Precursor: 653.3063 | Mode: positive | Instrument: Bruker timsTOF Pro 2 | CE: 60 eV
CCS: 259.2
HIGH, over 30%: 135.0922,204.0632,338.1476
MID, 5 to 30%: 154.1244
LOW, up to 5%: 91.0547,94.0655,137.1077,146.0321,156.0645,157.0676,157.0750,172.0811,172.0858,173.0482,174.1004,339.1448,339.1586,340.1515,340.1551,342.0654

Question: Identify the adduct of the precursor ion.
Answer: [2M+Na]+
Question: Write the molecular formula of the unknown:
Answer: C17H21N3O3
Question: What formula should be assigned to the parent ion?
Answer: C34H42N6NaO6+
Question: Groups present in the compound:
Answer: amide, methoxy, benzene ring, pyrazole
Question: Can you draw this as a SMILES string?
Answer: COc1ccc(OCC(=O)NC2CCCc3c2cnn3C)cc1
